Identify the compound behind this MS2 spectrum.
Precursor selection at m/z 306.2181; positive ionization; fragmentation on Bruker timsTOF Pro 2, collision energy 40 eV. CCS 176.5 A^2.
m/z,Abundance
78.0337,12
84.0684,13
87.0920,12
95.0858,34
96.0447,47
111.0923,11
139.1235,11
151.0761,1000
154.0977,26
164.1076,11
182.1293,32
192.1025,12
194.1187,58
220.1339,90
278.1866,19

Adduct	[M+H]+
Neutral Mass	305.2103
Formula	C17H27N3O2
Rdbe	6
Groups	amide; secondary amine; tertiary amine; piperazine; pyrrolidine; furan
Smiles	CCc1cc(C(=O)N2CCC(N3CCNCC3)C2)oc1CC
Name	1-[1-(4,5-diethylfuran-2-carbonyl)pyrrolidin-3-yl]piperazine
